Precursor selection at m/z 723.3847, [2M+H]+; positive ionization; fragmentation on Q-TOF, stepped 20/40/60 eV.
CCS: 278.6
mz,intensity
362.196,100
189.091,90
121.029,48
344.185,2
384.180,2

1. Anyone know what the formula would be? C20H27NO5
2. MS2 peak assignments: 362.196 C20H28NO5+; 189.091 C12H13O2+; 121.029 C7H5O2+
3. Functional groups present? carboxylic acid; amide; benzene ring
4. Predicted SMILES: O=C(c1ccc(OC2CCCC2)cc1)N(CCC(=O)O)C1CCOCC1
